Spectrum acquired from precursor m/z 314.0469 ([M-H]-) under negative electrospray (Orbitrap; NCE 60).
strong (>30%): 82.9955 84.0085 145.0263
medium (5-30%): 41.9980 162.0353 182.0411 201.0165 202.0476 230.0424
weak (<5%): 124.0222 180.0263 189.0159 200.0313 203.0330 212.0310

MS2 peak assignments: 124.0222 C6H6NS-, 84.0085 C3H2NO2-, 41.9980 CNO-
What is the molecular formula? C14H12F3NO2S
DBE: 8
Substructures: amide; alcohol; benzene ring; thiophene; trifluoromethyl
Enter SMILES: O=C(NCC(O)c1cccs1)c1cccc(C(F)(F)F)c1
